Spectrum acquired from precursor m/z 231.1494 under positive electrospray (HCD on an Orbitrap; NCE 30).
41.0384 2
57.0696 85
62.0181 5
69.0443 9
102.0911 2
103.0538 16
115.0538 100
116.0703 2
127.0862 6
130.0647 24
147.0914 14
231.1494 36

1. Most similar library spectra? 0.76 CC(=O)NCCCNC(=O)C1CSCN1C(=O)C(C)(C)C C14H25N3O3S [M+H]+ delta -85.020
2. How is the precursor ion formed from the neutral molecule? [M+H]+
3. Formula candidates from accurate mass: C14H18N2O (+0.9 ppm), C11H19FN2O2 (-4.1 ppm)
4. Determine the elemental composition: C14H18N2O
5. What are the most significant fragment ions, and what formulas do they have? 147.0914 C9H11N2+, 130.0647 C9H8N+, 127.0862 C6H11N2O+, 115.0538 C9H7+, 103.0538 C8H7+, 69.0443 C3H5N2+, 57.0696 C4H9+
6. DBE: 7
7. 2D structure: CC(C)(C)C(=O)N1N=CCC1c1ccccc1
